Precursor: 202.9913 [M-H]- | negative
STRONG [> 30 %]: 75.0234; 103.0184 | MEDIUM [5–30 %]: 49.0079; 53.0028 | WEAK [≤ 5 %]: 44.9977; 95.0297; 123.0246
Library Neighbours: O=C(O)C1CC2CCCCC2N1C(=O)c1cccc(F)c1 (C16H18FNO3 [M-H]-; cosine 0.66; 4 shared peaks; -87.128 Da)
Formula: C8H6ClFO3
Precursor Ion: C8H5ClFO3-
Rdbe: 5
Smiles: O=C(O)C(O)c1ccc(Cl)cc1F
Instrument: Orbitrap ID-X
Collision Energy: 60% (normalized)
